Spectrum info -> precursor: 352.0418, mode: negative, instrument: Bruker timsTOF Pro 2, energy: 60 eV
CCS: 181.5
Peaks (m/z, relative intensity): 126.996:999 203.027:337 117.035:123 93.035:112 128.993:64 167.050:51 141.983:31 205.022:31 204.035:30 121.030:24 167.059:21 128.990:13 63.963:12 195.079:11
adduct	[M-H]-
neutral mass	353.0489
fragments	203.027 C12H8ClO-, 167.050 C12H7O-, 126.996 C6H4ClO-, 93.035 C6H5O-
formula	C16H16ClNO4S
rdbe	9
smiles	O=S(=O)(NC1(CO)CC1)c1ccc(Oc2ccccc2)c(Cl)c1
